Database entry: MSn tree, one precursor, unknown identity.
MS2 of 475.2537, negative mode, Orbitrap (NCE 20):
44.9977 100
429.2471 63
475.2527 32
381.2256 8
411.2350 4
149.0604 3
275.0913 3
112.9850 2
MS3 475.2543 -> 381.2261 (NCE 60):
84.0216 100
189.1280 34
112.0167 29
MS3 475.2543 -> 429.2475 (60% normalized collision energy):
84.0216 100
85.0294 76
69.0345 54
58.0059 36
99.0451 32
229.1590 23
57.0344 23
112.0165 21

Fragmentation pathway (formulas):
C23H39O10- -(C2H6O4)-> C21H33O6-
C23H39O10- -(CH2O2)-> C22H37O8-
1. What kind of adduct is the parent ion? [M+HCOO]-
2. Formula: C22H38O8
3. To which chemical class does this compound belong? Organic oxygen compounds > Organooxygen compounds > Carbohydrates and carbohydrate conjugates
4. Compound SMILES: COC1OC(OC)C(O)(CCC2(C)C(C)CCC3(C)C2CC(O)C(O)C32CO2)C1O
